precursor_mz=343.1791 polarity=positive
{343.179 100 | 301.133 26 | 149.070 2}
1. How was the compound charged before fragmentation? [M+H]+
2. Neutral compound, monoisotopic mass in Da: 342.1726
3. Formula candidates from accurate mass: C16H19FN8 (+0.4 ppm), C15H26N4O3S (-2.2 ppm), C16H32Cl2O3 (-3.0 ppm), C15H24ClFN6 (-4.9 ppm); 22 CHNOPSFCl formulas within 5 ppm
4. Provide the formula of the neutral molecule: C15H26N4O3S
5. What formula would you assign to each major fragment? 301.133 C12H21N4O3S+
6. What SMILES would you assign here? CCCOc1cc(N2CCN(S(=O)(=O)CCC)CC2)nc(C)n1
7. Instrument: Orbitrap ID-X
8. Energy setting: 20% (normalized)
